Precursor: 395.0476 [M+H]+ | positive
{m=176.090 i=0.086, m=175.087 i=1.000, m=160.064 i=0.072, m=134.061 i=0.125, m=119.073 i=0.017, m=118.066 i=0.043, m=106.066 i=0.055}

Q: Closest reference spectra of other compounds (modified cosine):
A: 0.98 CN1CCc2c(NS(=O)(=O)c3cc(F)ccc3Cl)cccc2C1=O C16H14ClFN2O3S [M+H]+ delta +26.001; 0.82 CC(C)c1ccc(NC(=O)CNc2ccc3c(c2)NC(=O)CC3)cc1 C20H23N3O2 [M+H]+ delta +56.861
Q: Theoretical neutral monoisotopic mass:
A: 394.0390
Q: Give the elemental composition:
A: C17H15ClN2O5S
Q: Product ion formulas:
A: 175.087 C10H11N2O+; 134.061 C8H8NO+; 118.066 C8H8N+; 106.066 C7H8N+
Q: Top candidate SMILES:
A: CN1CCc2c(NS(=O)(=O)c3ccc(C(=O)O)cc3Cl)cccc2C1=O
Q: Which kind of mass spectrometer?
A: Bruker timsTOF Pro 2
Q: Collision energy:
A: 60 eV
Q: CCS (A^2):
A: 189.4
